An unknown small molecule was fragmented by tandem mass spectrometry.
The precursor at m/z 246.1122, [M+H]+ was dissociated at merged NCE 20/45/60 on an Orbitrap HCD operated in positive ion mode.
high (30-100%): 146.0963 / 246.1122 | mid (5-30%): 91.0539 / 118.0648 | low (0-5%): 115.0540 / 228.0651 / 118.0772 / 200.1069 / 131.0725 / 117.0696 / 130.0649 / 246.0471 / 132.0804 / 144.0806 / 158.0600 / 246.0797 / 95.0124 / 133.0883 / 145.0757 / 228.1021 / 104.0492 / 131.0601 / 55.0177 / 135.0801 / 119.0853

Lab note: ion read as [M+H]+, so M = 246.1122 - 1.0073 = 245.1049 Da.
Against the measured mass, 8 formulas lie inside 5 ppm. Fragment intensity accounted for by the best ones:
C12H17F2NS -0.2 ppm, 85%
C14H15NO3 -1.1 ppm, 96%
C9H16ClN5O +2.4 ppm, 12%
C8H16N5O2P +3.1 ppm, 87%
Scoring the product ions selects C14H15NO3 (mass error -1.1 ppm, RDBE 8).
Peak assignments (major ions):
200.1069 C13H14NO+, loss of formic acid (or H2O + CO) (CH2O2)
146.0963 C10H12N+, loss of C4H4O3
131.0725 C9H9N+, loss of C5H7O3
118.0772 C9H10+, loss of C5H6NO3
118.0648 C8H8N+, loss of C6H8O3
117.0696 C9H9+, loss of C5H7NO3
115.0540 C9H7+, loss of C5H9NO3
91.0539 C7H7+, loss of C7H9NO3; benzyl/tropylium
Interpreted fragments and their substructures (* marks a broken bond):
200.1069 *C1CC(=O)N(c2ccc3c(c2)CCC3)C1
146.0963 *CN(*)c1ccc2c(c1)CCC2
131.0725 *N(*)c1ccc2c(c1)CCC2
118.0772 *c1ccc2c(c1)CCC2
Confirmed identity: 1-(2,3-dihydro-1H-inden-5-yl)-5-oxopyrrolidine-3-carboxylic acid, C14H15NO3, O=C(O)C1CC(=O)N(c2ccc3c(c2)CCC3)C1
